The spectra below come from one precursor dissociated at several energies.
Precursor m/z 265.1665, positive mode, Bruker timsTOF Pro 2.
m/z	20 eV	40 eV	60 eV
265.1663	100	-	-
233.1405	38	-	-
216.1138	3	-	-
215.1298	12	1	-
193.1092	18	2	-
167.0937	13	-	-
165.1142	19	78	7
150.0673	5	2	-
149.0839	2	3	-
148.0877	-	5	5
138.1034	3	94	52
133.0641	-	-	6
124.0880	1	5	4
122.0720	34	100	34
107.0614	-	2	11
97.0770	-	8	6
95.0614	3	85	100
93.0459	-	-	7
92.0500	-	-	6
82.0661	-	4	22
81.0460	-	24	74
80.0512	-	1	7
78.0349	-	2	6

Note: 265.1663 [C13H21N4O2+] is the top peak at low CE, replaced by 95.0614 [C5H7N2+] once the energy is high.
Q: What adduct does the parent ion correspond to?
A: [M+H]+
Q: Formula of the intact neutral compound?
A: C13H20N4O2
Q: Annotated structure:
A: CNc1nc(C)cc(C(=O)NC2CCC2COC)n1
